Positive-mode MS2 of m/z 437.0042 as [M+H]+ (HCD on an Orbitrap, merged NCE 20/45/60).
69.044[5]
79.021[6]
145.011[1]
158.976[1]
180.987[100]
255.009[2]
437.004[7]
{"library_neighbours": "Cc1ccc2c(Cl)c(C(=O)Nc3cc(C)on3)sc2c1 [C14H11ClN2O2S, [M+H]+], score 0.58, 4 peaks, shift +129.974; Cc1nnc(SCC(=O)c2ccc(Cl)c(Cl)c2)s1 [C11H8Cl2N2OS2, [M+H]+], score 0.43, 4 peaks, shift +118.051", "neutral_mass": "435.9971", "formula": "C20H15Cl3N2OS", "fragments": "180.987 C9H6ClS+, 69.044 C3H5N2+", "groups": "benzene ring; thiophene; imidazole; aryl chloride", "smiles": "Clc1ccc(C(Cn2ccnc2)OCc2csc3c(Cl)cccc23)c(Cl)c1", "name": "Sertaconazole"}
